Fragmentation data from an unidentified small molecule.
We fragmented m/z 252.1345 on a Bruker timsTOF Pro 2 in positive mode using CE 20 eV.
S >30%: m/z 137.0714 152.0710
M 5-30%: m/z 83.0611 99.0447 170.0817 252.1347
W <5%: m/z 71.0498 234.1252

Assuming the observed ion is [M+H]+, M is 252.1345 - 1.0073 = 251.1272 Da.
Q: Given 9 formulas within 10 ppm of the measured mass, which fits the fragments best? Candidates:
C12H17N3O3 +0.9 ppm, 100%
C7H18ClN7O +4.3 ppm, 68%
C10H22NO4P -5.7 ppm, 36%
C10H14FN7 -9.0 ppm, 44%
C12H17N3O3 (+0.9 ppm, RDBE 6) gives the best fit to the product ions.
Main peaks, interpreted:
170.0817 C8H12NO3+, loss of C4H6N2
152.0710 C8H10NO2+, loss of C4H8N2O
137.0714 C7H9N2O+, loss of C5H9NO2
99.0447 C5H7O2+, loss of C7H11N3O
83.0611 C4H7N2+, loss of C8H11NO3
Substructures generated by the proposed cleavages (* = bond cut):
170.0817 *CCC(=O)NC1CC(C(=O)O)C1
152.0710 *CCC(=O)NC1CC(C(*)=O)C1
137.0714 *C(=O)CCn1cc(C)cn1
99.0447 *C1CC(C(=O)O)C1
Our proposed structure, OC(=O)C1CC(NC(=O)CCn2cc(C)cn2)C1, matches the formula C12H17N3O3.
Record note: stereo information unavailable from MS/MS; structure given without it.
